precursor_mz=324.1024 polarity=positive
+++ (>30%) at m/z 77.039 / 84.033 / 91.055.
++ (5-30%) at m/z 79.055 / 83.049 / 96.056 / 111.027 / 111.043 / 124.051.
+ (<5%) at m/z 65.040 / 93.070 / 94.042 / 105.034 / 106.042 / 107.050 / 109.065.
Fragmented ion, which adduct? [M+H]+
What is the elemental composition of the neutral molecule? C14H17N3O4S
Determine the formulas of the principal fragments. 124.051 C5H6N3O+; 111.027 C6H7S+; 107.050 C7H7O+; 105.034 C7H5O+; 96.056 C4H6N3+; 91.055 C7H7+; 79.055 C6H7+; 77.039 C6H5+
functional_groups: methoxy; sulfonamide; benzene ring
Annotated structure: CCOc1cncc(NS(=O)(=O)c2cc(C)ccc2OC)n1
Which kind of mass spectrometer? Bruker timsTOF Pro 2
Collision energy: 60 eV
CCS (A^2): 178.1
